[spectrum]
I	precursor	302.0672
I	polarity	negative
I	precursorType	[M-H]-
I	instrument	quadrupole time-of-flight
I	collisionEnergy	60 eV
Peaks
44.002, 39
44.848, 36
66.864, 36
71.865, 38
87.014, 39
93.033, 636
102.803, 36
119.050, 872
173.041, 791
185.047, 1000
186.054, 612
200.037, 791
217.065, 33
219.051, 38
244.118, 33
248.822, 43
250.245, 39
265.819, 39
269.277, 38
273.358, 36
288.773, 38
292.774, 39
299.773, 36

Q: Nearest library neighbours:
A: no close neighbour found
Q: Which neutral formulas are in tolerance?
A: C15H13NO6 (+0.6 ppm), C11H17F4NS2 (+2.1 ppm), C10H16F3NO4S (-2.4 ppm), C10H13F4NO5 (+4.9 ppm); 49 CHNOPSFCl formulas within 10 ppm
Q: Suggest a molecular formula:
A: C15H13NO6
Q: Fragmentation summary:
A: 87.014 C6HN-
Q: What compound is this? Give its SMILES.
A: C(=O)(NCc1cc(C(=O)O)c(C)o1)c1ccc2c(c1)OCO2
